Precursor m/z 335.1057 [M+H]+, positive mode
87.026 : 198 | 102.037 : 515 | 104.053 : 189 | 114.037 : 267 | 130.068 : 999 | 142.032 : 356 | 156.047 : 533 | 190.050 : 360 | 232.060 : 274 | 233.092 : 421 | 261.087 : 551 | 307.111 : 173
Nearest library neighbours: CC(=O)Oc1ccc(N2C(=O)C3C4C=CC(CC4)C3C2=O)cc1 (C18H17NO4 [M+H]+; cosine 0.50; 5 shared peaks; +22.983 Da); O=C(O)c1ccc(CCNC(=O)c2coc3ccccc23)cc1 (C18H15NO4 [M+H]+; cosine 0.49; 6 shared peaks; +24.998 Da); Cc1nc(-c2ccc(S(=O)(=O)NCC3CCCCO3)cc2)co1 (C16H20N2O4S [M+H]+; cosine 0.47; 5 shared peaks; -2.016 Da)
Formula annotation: C16H18N2O4S
For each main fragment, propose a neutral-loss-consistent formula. 261.087 C13H13N2O4+; 233.092 C12H13N2O3+; 156.047 C7H10NOS+; 130.068 C6H12NS+; 102.037 C4H8NS+
Structure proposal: C1(N2CCSCC2)CC(=O)N(c2ccc(C(=O)OC)cc2)C1=O
Which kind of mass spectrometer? Orbitrap ID-X
Energy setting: NCE 45%
